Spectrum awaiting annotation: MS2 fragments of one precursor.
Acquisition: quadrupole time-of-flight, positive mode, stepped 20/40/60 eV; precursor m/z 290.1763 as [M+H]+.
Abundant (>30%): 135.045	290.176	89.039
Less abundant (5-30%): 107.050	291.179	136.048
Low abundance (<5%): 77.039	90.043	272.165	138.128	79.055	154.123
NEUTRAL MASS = 289.1678
PRECURSOR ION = C17H24NO3+
FRAGMENTS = 135.045 C8H7O2+; 107.050 C7H7O+; 89.039 C7H5+; 77.039 C6H5+
DIAGNOSTIC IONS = 77.039 = phenyl
FORMULA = C17H23NO3
RDBE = 7
GROUPS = amide; alcohol; benzene ring; piperidine
SMILES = c1(C(=O)N2CCC(C3CCCO3)CC2)cccc(CO)c1
